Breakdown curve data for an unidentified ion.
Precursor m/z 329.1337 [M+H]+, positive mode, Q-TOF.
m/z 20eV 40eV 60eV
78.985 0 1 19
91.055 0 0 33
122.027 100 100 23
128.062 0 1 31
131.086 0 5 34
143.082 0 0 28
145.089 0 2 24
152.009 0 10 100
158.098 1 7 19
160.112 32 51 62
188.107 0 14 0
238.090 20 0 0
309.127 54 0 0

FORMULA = C15H21FN2O3S
SMILES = Cc1ccccc1C1(F)CCN(C(=O)CN(C)S(C)(=O)=O)C1
